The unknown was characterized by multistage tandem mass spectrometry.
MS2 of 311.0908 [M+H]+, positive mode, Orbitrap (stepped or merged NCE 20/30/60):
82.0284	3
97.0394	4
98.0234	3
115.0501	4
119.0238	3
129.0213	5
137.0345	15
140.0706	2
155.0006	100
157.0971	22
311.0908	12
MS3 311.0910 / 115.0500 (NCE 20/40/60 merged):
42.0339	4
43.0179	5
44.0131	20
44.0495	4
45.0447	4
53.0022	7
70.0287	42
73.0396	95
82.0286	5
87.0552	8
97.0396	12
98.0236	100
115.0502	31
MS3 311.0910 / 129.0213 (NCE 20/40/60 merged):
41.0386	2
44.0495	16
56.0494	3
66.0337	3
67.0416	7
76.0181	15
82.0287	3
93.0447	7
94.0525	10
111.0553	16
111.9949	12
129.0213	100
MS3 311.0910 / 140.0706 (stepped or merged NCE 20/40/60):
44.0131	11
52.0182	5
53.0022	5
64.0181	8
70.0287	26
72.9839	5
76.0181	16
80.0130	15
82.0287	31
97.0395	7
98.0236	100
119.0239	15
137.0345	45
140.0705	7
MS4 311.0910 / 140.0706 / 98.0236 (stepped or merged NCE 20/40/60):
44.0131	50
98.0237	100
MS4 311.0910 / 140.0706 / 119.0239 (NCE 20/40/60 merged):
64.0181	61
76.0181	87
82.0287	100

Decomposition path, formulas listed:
C13H16ClN4O3+, minus C9H9ClN2O gives C4H7N2O2+
C13H16ClN4O3+, minus C8H10N2O3 gives C5H6ClN2+
C13H16ClN4O3+, minus C6H6ClN3O gives C7H10NO2+, minus C3H6 gives C4H4NO2+
Give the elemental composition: C13H15ClN4O3
2D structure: CC(C)N1C(=O)CC(NC(=O)Nc2cncc(Cl)c2)C1=O
